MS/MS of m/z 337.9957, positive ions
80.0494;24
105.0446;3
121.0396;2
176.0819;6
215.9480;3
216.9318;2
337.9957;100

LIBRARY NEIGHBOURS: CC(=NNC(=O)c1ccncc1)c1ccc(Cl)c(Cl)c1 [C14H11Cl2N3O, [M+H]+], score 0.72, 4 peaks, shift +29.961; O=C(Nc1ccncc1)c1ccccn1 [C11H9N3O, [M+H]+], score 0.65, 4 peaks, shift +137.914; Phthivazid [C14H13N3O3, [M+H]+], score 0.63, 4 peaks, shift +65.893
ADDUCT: [M+H]+
FORMULA: C13H12BrN3OS
SMILES: c1ccc(C(=O)NN=C(CC)c2ccc(Br)s2)cn1
INSTRUMENT: Orbitrap ID-X
COLLISION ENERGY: NCE 20%
